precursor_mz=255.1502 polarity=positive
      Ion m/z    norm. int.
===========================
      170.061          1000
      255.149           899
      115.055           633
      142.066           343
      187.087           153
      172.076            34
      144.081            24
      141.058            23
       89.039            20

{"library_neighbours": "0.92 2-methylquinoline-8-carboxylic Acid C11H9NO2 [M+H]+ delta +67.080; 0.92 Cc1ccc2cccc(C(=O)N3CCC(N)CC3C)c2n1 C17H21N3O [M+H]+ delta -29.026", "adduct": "[M+H]+", "neutral_mass": "254.1419", "candidate_formulas": "C14H23O2P (-2.5 ppm), C6H19FN8S (-3.2 ppm), C16H18N2O (+4.0 ppm); 13 CHNOPSFCl formulas within 10 ppm", "formula": "C16H18N2O", "precursor_ion": "C16H19N2O+", "fragments": "187.087 C11H11N2O+, 172.076 C11H10NO+, 170.061 C11H8NO+, 142.066 C10H8N+", "groups": "amide, benzene ring, pyridine", "smiles": "c1(C)c(C(=O)NC(C)C2CC2)cnc2ccccc12", "name": "N-[(1R)-1-cyclopropylethyl]-4-methylquinoline-3-carboxamide", "instrument": "Bruker timsTOF Pro 2", "collision_energy": "20/40/60 eV combined"}
